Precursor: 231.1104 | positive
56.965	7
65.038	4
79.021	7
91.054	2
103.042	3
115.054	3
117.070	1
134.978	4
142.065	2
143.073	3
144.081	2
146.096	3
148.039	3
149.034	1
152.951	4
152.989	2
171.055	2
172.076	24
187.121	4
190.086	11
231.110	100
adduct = [M+Na]+
neutral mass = 208.1212
formula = C11H16N2O2
precursor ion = C11H16N2NaO2+
fragments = 190.086 C11H12NO2+; 187.121 C10H16N2Na+; 172.076 C11H10NO+; 148.039 C8H6NO2+
smiles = Cc1cc(C(=O)O)nn1C1CCCCC1
instrument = Orbitrap ID-X, MSn scans merged into one pseudo-MS2
collision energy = merged NCE 20/30/40/60
